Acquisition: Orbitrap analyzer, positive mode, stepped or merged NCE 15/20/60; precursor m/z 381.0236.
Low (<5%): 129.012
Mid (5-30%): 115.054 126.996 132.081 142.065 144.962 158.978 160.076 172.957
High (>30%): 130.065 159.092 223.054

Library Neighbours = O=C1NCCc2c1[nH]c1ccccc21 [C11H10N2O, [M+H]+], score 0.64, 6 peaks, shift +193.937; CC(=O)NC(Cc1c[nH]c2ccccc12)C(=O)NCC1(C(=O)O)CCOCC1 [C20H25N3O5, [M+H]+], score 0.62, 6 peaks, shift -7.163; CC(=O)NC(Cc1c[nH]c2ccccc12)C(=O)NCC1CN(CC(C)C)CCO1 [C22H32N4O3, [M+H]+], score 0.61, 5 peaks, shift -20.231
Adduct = [M+H]+
Candidate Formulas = C10H18FO8PS2 (-0.4 ppm), C14H13N4O3PS2 (-0.9 ppm), C15H13ClN4O2S2 (-1.4 ppm), C9H13F4N4O2PS2 (+2.5 ppm), C8H10ClF4N6O3P (-3.5 ppm); 102 CHNOPSFCl formulas within 5 ppm
Formula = C15H13ClN4O2S2
Groups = primary amine, benzene ring, indole, imidazole, thiazole, aryl chloride
Smiles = c1(Cl)nc2sccn2c1S(=O)(=O)n1cc(CCN)c2ccccc21
